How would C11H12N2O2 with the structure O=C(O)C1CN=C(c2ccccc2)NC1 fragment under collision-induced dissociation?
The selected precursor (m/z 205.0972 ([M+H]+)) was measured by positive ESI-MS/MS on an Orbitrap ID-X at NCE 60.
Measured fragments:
<peaks>
159.0917 : 82 C10H11N2+
145.0761 : 81 C9H9N2+
133.0760 : 21 C8H9N2+
106.0650 : 27 C7H8N+
105.0333 : 114
104.0493 : 1000 C7H6N+
102.0548 : 74 C4H8NO2+
95.0489 : 66
91.0540 : 65
73.0281 : 81 C3H5O2+
56.0493 : 123 C3H6N+
55.0176 : 616 C3H3O+
</peaks>
